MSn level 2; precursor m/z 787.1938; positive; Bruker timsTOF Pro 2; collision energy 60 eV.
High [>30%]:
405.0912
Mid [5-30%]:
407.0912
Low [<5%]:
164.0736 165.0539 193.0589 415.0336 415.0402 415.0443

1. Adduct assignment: [2M+Na]+
2. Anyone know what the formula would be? C17H22N2O4S2
3. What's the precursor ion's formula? C34H44N4NaO8S4+
4. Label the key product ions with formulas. 405.0912 C17H22N2NaO4S2+
5. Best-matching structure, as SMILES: O=C(NC1CCOC2(CCSC2)C1)NC1CS(=O)(=O)c2ccccc21
6. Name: 3-(1,1-dioxo-2,3-dihydro-1lambda6-benzothiophen-3-yl)-1-{6-oxa-2-thiaspiro[4.5]decan-9-yl}urea
